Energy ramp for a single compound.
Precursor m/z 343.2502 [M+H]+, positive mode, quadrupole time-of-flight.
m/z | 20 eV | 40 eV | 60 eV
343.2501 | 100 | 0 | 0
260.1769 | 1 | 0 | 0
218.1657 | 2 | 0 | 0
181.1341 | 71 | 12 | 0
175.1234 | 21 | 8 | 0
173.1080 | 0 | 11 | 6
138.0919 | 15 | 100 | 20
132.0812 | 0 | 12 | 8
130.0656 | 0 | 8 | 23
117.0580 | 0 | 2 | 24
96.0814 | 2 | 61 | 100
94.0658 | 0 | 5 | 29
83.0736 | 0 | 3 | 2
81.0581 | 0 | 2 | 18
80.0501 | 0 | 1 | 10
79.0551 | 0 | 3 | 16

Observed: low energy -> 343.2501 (C20H31N4O+) base peak; high energy -> 96.0814 (C6H10N+) base peak.
Question: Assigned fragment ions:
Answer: 181.1341 C10H17N2O+; 175.1234 C11H15N2+; 173.1080 C11H13N2+; 138.0919 C8H12NO+; 132.0812 C9H10N+; 130.0656 C9H8N+; 117.0580 C8H7N+; 96.0814 C6H10N+
Question: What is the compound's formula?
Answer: C20H30N4O
Question: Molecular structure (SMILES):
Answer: C1CC(CN(C)Cc2ncc(C(C)(C)C)o2)C(c2cccnc2)N1C
